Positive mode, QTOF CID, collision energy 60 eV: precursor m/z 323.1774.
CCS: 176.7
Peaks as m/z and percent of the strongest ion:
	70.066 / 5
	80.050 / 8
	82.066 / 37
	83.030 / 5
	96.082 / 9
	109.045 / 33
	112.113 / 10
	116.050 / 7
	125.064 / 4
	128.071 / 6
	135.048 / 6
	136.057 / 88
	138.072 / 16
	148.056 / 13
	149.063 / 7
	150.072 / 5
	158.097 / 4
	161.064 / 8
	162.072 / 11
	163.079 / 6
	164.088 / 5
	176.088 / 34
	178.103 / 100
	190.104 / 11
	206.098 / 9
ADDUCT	[M+H]+
NEUTRAL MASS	322.1693
PRECURSOR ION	C17H24FN2O3+
FRAGMENTS	178.103 C11H13FN+, 136.057 C8H7FN+, 82.066 C5H8N+
FORMULA	C17H23FN2O3
GROUPS	carboxylic acid; lactam; tertiary amine; benzene ring; aryl fluoride
SMILES	CCCN(CC(=O)O)C1CCCN(c2cc(C)ccc2F)C1=O
